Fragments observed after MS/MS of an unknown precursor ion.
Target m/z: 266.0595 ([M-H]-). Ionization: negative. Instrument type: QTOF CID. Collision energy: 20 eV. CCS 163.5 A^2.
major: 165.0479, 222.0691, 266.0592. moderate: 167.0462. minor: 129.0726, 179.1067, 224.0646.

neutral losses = CO2 (carbon dioxide) to 222.0691
formula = C13H14ClNO3
smiles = CN1C(=O)CCC(C(=O)O)C1c1cccc(Cl)c1
